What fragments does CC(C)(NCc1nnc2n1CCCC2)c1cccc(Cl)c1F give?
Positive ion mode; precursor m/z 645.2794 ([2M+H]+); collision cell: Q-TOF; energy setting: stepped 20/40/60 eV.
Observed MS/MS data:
m=323.144 i=100; m=153.114 i=38; m=124.088 i=11; m=136.088 i=7
CCS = 240.7
